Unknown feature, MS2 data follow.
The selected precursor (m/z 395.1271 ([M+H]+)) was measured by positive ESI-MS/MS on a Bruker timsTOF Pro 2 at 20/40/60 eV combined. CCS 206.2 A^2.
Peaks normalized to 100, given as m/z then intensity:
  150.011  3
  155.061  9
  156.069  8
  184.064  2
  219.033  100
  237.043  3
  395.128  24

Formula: C21H19ClN4O2
Smiles: Cc1cc(C(=O)Nc2ccc3c(c2)C(=O)N(C)CC3)nn1-c1cccc(Cl)c1
